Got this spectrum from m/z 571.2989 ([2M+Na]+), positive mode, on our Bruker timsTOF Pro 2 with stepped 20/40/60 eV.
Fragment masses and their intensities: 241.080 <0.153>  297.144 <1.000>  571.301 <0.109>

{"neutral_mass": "274.1542", "formula": "C13H18N6O", "rdbe": "8", "smiles": "CC(C)(C)n1nc(C(=O)Nc2nnc[nH]2)cc1C1CC1"}
